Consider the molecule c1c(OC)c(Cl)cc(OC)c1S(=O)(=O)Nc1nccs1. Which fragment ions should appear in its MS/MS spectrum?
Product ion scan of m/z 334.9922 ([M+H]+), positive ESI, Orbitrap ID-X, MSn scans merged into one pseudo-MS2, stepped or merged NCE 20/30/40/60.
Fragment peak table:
65.0385 / 38, 77.0384 / 19 (C6H5+), 95.0489 / 44, 100.0084 / 25 (C3H4N2S+), 108.0568 / 59, 124.0517 / 26, 125.9865 / 24, 143.0257 / 97 (C7H8ClO+), 157.0049 / 19 (C7H6ClO2+), 159.0206 / 27 (C7H8ClO2+), 171.0208 / 100 (C8H8ClO2+), 172.0286 / 23 (C8H9ClO2+), 187.0157 / 48, 234.9829 / 22 (C8H8ClO4S+), 252.9934 / 78, 334.9921 / 83 (C11H12ClN2O4S2+)
